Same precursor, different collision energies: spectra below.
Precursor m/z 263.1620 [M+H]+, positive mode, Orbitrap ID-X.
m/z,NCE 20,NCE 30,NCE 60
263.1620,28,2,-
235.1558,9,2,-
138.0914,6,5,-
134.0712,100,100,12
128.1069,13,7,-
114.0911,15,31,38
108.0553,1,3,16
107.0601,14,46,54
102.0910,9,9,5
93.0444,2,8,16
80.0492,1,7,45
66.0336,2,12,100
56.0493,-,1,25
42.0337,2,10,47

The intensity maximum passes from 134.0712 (C7H8N3+) at low energy to 66.0336 (C4H4N+) at high energy.
{"fragments": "134.0712 C7H8N3+, 114.0911 C6H12NO+, 108.0553 C5H6N3+, 80.0492 C5H6N+, 66.0336 C4H4N+, 56.0493 C3H6N+, 42.0337 C2H4N+", "formula": "C12H18N6O", "smiles": "CC1COCCN1Cc1cn(-c2cnn(C)c2)nn1"}
